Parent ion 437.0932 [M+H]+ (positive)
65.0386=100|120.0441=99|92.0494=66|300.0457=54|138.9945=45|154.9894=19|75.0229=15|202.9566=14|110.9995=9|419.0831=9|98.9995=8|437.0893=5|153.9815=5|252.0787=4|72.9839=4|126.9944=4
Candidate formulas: C20H21ClN2O5S (-0.1 ppm), C12H22ClF5N2O5S (+0.3 ppm), C22H17F4O3P (+1.8 ppm), C11H21ClF4N2O9 (-2.9 ppm); 165 CHNOPSFCl formulas within 5 ppm. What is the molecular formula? C20H21ClN2O5S. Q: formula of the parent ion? C20H22ClN2O5S+. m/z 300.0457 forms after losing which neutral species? C7H7NO2. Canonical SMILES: O=C(Nc1ccccc1C(=O)O)c1cc(S(=O)(=O)N2CCCCCC2)ccc1Cl. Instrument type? Orbitrap ID-X, MSn scans merged into one pseudo-MS2. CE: stepped or merged NCE 15/20/40/60.
